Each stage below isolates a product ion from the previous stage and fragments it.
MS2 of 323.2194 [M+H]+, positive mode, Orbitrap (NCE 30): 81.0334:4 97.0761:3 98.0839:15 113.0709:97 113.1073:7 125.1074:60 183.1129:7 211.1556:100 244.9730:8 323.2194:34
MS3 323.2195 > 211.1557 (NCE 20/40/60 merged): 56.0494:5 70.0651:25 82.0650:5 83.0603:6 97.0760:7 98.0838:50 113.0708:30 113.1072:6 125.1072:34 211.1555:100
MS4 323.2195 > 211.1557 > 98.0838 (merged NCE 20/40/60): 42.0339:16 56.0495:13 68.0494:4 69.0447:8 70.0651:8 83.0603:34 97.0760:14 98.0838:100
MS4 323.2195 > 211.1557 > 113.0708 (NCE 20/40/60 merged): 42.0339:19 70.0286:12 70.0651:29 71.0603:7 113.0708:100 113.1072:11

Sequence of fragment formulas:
C15H27N6O2+ -(C5H8N2O)-> C10H19N4O+ -(C5H9N2O)-> C5H10N2+
C15H27N6O2+ -(C5H8N2O)-> C10H19N4O+ -(C5H10N2)-> C5H9N2O+
1. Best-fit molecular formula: C15H26N6O2
2. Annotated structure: CC(C)c1nc(CN2CCN(CCN3CCNC3=O)CC2)no1
